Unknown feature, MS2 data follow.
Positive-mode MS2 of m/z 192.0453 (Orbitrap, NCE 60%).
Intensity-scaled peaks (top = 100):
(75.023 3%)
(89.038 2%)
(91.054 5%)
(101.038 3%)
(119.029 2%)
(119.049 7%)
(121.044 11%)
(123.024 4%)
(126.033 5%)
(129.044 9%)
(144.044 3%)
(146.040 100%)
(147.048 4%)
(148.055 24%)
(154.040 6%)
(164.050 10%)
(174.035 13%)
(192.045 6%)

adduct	[M+H]+
neutral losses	H2O (water) to 174.035; CO (carbon monoxide) to 164.050; CO2 (carbon dioxide) to 148.055; CH2O2 (formic acid (or H2O + CO)) to 146.040
formula	C10H6FNO2
smiles	O=C(O)c1ccc(F)c2ccncc12
